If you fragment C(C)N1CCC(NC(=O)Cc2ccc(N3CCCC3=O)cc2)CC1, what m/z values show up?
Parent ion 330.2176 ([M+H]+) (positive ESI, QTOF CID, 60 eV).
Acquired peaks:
Ion m/z	rel_int	Annotation
84.081	438	C5H10N+
106.065	748	C7H8N+
110.096	97	C7H12N+
112.112	761	C7H14N+
119.074	101	C8H9N+
131.086	191	C10H11+
146.097	89	C10H12N+
174.092	999	C11H12NO+
Ion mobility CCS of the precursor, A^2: 174.2
